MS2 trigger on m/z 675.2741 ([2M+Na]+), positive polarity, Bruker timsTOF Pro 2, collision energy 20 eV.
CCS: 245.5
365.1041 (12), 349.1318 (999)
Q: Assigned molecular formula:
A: C22H18N2O
Q: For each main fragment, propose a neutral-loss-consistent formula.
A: 349.1318 C22H18N2NaO+
